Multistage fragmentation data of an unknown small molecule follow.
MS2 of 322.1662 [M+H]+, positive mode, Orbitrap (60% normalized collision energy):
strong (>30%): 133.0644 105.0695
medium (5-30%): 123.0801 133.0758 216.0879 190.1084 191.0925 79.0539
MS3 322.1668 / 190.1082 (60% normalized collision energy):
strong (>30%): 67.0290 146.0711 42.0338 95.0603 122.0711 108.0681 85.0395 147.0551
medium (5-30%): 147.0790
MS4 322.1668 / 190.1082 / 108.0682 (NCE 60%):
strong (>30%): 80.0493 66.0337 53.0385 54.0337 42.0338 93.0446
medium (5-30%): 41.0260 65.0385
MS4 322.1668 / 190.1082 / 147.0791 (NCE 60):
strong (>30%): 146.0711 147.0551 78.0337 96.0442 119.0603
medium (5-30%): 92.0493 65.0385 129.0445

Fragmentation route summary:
C18H20N5O+, minus C9H8O gives C9H12N5+, minus CH3N2 gives C8H9N3+
{"formula": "C18H19N5O", "smiles": "Cc1ccc(C)c(C(=O)Nc2cnc(-n3nc(C)cc3C)nc2)c1"}
